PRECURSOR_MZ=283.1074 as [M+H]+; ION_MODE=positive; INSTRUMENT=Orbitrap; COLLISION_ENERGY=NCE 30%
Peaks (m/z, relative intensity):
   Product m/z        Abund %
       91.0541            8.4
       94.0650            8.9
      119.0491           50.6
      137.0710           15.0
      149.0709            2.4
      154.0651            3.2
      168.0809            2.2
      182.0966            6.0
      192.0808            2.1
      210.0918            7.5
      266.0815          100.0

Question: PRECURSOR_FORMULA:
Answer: C16H15N2O3+
Question: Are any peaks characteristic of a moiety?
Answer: 91.0541 = benzyl/tropylium
Question: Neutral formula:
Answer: C16H14N2O3
Question: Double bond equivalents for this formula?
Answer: 11
Question: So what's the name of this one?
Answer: N-(3-carbamoylphenyl)-2,3-dihydro-1-benzofuran-3-carboxamide
Question: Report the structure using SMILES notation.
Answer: NC(=O)c1cccc(NC(=O)C2COc3ccccc32)c1
